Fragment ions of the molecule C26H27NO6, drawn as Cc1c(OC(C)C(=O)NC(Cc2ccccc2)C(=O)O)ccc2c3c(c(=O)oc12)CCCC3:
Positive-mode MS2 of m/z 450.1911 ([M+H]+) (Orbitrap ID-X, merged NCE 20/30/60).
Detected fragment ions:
83.012 (I=5)
120.081 (I=48)
129.069 (I=7)
146.096 (I=25)
147.044 (I=5)
166.086 (I=11)
185.096 (I=28)
187.075 (I=5)
201.090 (I=6)
201.127 (I=5)
215.070 (I=5)
229.122 (I=13)
231.101 (I=30)
257.117 (I=100)
404.186 (I=10)
450.191 (I=16)
